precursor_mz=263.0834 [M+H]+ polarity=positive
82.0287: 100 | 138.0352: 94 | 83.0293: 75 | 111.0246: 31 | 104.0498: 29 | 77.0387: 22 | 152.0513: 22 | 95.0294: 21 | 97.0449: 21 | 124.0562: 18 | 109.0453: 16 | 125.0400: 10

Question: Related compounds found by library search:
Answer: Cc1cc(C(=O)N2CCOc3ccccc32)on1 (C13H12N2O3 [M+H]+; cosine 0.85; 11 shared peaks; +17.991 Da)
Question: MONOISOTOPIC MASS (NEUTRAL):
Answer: 262.0754
Question: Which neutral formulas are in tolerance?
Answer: C13H11FN2O3 (+2.9 ppm), C11H13F3N2S (+3.7 ppm), C9H15F4O2P (+5.9 ppm), C8H11F5N2O2 (+7.8 ppm), C9H17ClF2O4 (-8.5 ppm); 33 CHNOPSFCl formulas within 10 ppm
Question: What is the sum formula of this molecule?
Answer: C13H11FN2O3
Question: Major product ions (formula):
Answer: 138.0352 C7H5FNO+, 83.0293 C5H4F+, 82.0287 C4H4NO+
Question: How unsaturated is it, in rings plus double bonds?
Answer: 9
Question: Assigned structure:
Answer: Cc1cc(C(=O)N2CCOc3cc(F)ccc32)on1
Question: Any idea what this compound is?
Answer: 7-fluoro-4-(3-methyl-1,2-oxazole-5-carbonyl)-3,4-dihydro-2H-1,4-benzoxazine
Question: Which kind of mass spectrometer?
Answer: Bruker timsTOF Pro 2
Question: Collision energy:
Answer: 60 eV
Question: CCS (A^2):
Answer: 153.1
